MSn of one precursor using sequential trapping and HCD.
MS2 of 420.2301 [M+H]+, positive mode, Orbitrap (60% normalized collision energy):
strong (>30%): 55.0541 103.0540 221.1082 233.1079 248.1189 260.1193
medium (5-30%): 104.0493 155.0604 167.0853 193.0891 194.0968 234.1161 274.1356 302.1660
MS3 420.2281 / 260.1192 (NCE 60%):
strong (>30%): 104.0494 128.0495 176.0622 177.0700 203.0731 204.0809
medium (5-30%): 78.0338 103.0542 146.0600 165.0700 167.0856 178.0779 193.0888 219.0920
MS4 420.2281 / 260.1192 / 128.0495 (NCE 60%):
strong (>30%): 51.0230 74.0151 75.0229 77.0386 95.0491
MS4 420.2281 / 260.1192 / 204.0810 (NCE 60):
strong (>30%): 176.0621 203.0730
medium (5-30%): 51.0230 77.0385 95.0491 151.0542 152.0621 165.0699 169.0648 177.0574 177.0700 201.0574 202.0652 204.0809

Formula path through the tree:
C25H30N3O3+, minus C8H16O3 gives C17H14N3+, minus C2H4N2 gives C15H10N+
Elemental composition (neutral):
C25H29N3O3
Ontology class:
Amines
Translate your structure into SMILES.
CC(C)N(CCCCOCC(=O)O)c1cnc(-c2ccccc2)c(-c2ccccc2)n1
